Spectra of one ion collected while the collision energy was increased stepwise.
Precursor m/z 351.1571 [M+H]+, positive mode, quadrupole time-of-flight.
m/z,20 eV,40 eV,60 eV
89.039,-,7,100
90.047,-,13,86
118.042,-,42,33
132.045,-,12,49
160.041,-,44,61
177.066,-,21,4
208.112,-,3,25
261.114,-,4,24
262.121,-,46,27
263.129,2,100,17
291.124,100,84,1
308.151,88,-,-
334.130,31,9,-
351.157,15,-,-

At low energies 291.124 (C17H15N4O+) dominates the spectrum; 89.039 (C7H5+) does so at high energies.
1. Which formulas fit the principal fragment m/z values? 334.130 C18H16N5O2+, 308.151 C17H18N5O+, 291.124 C17H15N4O+, 263.129 C16H15N4+, 261.114 C16H13N4+, 177.066 C9H9N2O2+, 160.041 C9H6NO2+, 132.045 C8H6NO+
2. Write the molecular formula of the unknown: C18H18N6O2
3. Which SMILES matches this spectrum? Cc1nc(-c2cccc(NC(=O)c3ccc(CNC(N)=O)cc3)c2)n[nH]1
